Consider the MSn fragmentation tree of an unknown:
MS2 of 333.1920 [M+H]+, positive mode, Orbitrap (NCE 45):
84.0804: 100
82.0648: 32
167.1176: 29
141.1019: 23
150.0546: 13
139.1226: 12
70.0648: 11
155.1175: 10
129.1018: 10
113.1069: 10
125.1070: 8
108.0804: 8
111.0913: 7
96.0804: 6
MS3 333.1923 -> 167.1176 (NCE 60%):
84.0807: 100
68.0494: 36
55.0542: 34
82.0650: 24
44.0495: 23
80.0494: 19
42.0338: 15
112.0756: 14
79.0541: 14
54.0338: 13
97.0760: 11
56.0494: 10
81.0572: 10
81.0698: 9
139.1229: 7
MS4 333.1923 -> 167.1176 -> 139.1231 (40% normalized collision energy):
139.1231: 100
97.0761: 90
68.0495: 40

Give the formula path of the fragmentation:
C17H25N4O3+ -(C8H10N2O2)-> C9H15N2O+ -(CO)-> C8H15N2+
What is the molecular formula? C17H24N4O3
Which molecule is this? 5-methoxy-4-methyl-N-[1-(1-methyl-2-oxopiperidin-3-yl)azetidin-3-yl]pyridine-3-carboxamide
Structure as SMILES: c1ncc(C(=O)NC2CN(C3CCCN(C)C3=O)C2)c(C)c1OC
